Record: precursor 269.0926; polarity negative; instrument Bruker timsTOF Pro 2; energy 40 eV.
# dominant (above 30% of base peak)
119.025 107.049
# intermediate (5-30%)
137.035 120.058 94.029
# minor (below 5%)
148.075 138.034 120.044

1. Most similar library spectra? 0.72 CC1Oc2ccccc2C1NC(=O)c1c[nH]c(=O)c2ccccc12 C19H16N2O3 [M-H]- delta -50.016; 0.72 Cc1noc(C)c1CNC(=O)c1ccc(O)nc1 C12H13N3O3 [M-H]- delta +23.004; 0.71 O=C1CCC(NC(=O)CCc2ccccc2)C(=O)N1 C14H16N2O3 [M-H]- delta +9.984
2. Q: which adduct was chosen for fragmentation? [M-H]-
3. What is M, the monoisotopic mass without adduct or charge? 270.1004
4. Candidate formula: C15H14N2O3
5. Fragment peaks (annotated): 137.035 C6H5N2O2-, 119.025 C6H3N2O-, 107.049 C7H7O-
6. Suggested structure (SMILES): O=C(NC1COc2ccccc2C1)c1ccc(O)nc1
